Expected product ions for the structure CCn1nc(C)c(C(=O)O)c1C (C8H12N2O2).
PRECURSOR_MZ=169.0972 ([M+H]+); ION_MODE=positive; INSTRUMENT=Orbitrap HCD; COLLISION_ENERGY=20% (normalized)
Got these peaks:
97.0759 12
125.1072 22
141.0658 6
169.0971 100
